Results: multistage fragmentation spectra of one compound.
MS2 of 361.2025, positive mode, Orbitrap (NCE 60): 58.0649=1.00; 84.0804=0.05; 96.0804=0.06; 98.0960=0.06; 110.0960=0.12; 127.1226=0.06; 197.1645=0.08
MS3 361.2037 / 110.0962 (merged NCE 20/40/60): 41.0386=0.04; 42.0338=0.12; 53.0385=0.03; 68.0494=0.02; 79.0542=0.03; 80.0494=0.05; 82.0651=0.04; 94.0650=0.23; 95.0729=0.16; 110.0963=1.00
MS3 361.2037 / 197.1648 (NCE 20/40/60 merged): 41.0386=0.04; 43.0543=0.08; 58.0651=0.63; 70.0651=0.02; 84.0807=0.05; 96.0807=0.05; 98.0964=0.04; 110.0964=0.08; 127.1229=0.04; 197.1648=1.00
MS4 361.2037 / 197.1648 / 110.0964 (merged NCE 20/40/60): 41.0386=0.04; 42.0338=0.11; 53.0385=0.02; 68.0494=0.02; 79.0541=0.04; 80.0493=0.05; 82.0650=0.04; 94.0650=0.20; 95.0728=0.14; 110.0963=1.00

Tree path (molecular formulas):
C19H26FN4O2+, minus C12H14FN3O2 gives C7H12N+
C19H26FN4O2+, minus C8H5FN2O gives C11H21N2O+, minus C4H9NO gives C7H12N+
- In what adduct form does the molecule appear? [M+H]+
- Composition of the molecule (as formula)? C19H25FN4O2
- Report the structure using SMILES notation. CC(C)C(=O)NCC1CCCN(Cc2nc(-c3ccc(F)cc3)no2)C1
